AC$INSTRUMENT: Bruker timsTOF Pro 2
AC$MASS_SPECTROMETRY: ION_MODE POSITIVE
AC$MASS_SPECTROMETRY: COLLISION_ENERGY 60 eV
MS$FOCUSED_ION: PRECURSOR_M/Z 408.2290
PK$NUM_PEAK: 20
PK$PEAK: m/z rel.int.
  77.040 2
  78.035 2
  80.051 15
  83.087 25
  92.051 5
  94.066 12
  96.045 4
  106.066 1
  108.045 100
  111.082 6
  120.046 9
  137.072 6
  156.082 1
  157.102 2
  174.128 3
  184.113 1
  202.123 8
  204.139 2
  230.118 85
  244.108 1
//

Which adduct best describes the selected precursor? [M+H]+. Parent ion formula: C24H30N3O3+. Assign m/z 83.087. C6H11+. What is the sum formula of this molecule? C24H29N3O3. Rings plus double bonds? 12. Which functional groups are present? amide, benzene ring, pyridine. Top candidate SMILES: O=C(NCc1ccc(OCC2CC2)nc1)c1cccc(NC(=O)C2CCCCC2)c1.
